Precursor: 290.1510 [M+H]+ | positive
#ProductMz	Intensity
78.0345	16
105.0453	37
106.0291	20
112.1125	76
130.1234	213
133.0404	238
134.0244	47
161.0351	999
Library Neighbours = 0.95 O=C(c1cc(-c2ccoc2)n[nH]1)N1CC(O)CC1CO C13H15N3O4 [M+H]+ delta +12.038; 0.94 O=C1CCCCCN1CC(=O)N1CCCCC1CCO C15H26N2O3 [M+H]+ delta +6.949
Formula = C15H19N3O3
Smiles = CC1CN(C(=O)c2cc(-c3ccoc3)n[nH]2)CC1(C)CO
Name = {1-[3-(furan-3-yl)-1H-pyrazole-5-carbonyl]-3,4-dimethylpyrrolidin-3-yl}methanol
Instrument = Bruker timsTOF Pro 2
Collision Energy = 40 eV
Ccs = 167.9
